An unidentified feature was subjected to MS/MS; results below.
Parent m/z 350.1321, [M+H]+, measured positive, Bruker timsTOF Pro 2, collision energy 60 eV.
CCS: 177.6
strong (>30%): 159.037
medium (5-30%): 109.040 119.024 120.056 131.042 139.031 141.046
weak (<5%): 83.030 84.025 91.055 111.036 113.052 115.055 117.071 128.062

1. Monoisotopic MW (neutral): 349.1238
2. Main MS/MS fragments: 159.037 C6H5F2N2O+, 141.046 C6H6FN2O+, 139.031 C6H4FN2O+, 131.042 C5H5F2N2+, 120.056 C6H6N3+, 119.024 C6H3N2O+, 115.055 C9H7+, 111.036 C5H4FN2+
3. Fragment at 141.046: C6H6FN2O+
4. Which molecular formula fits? C17H17F2N3O3
5. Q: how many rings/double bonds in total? 10
6. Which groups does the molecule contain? carboxylic acid; amide; benzene ring; pyrrolidine; pyrazole
7. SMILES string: Cn1ncc(C(=O)N2CCC(C(=O)O)(c3ccccc3)C2)c1C(F)F
